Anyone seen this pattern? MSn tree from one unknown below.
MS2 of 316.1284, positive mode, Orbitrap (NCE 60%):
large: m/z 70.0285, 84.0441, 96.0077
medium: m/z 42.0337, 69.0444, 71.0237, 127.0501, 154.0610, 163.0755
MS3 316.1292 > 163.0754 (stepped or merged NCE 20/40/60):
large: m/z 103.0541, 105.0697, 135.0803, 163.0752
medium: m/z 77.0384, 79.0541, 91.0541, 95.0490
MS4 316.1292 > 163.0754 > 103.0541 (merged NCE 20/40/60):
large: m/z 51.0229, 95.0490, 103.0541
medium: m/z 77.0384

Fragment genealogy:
C16H18N3O4+ -(C6H7N3O2)-> C10H11O2+ -(C2H4O2)-> C8H7+
{"adduct": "[M+H]+", "formula": "C16H17N3O4", "smiles": "COc1ccc2c(c1)C(NC(=O)c1cnc(OC)nc1)CCO2"}
